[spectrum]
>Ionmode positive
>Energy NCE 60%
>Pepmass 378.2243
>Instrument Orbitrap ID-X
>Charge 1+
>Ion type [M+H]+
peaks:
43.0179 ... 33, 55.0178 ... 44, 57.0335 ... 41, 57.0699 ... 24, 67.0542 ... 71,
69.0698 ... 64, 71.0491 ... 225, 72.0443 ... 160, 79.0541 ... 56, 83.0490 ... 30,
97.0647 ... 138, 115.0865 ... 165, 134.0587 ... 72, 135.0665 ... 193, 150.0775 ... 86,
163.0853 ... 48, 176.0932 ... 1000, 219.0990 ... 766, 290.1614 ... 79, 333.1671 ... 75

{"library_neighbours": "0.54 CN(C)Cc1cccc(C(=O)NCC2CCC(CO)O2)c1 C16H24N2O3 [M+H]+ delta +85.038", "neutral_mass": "377.2175", "formula": "C17H27N7O3", "fragments": "219.0990 C9H11N6O+, 176.0932 C8H10N5+, 71.0491 C4H7O+", "rdbe": "8", "groups": "alcohol, urea, imidazole, pyrimidine", "smiles": "CN(C)C(=O)NCCN(C)c1ncnc2c1ncn2CC(O)C1CCCO1"}
